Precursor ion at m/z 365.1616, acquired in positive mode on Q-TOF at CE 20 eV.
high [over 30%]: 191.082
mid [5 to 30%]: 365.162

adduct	[M+H]+
formula	C20H20N4O3
precursor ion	C20H21N4O3+
smiles	O=C(NCc1cc(-c2ccccc2)on1)c1ccc(N2CCOCC2)nc1
